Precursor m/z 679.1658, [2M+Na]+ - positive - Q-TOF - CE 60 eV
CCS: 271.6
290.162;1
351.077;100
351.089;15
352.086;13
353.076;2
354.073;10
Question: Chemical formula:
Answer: C17H16N2O3S
